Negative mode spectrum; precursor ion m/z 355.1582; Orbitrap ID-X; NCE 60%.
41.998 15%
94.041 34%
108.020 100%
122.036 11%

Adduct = [M-H]-
Neutral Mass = 356.1660
Formula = C16H22F2N4O3
Smiles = O=C(Nc1ccn(CC(=O)N2CCOCC2)n1)C1CCC(F)(F)CC1
